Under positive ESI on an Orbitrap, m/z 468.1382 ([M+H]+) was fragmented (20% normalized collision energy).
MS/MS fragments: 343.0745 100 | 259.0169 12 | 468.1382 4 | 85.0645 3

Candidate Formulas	C20H26F4NO3PS (+0.4 ppm), C24H22FN3O4S (-1.2 ppm), C13H24F3N5O8S (+2.5 ppm), C24H25ClF3NOS (+2.5 ppm); 160 CHNOPSFCl formulas within 5 ppm
Formula	C24H22FN3O4S
Groups	amide, thioether, benzene ring, furan, pyrimidine, aryl fluoride
Smiles	O=C(CSc1nc2c(oc3ccccc32)c(=O)n1CC1CCCO1)NCc1ccc(F)cc1
